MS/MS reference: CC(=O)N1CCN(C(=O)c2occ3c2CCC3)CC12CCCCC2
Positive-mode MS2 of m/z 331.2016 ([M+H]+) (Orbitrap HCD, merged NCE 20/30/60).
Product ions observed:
44.0495 (10, C2H6N+), 67.0541 (11, C5H7+), 85.0759 (10, C4H9N2+), 86.0599 (29, C4H8NO+), 87.0552 (30), 95.0854 (17, C7H11+), 129.0658 (8, C5H9N2O2+), 135.0440 (100, C8H7O2+), 138.1277 (12, C9H16N+), 177.1024 (14, C10H13N2O+), 178.0864 (34, C10H12NO2+), 179.1543 (22, C11H19N2+), 195.1128 (12, C10H15N2O2+), 237.1235 (37, C12H17N2O3+), 246.1489 (25, C15H20NO2+), 331.2015 (21, C19H27N2O3+)
